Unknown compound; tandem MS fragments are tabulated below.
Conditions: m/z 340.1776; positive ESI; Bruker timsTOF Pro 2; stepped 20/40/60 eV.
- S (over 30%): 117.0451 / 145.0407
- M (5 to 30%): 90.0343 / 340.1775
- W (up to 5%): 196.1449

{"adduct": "[M+H]+", "formula": "C18H21N5O2", "smiles": "COCC1CN(C(=O)c2ccc3[nH]cnc3c2)CC1c1cnn(C)c1"}
